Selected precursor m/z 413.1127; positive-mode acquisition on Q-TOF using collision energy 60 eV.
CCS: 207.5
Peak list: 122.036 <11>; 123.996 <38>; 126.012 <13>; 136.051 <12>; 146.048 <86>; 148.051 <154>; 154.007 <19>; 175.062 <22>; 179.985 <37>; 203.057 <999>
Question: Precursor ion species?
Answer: [M+H]+
Question: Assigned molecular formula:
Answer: C19H17ClN6O3
Question: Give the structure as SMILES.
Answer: Cc1c(C(=O)Nc2ccc(Cl)c(C(=O)NC3CC3)c2)cnn1-c1ccc(=O)[nH]n1
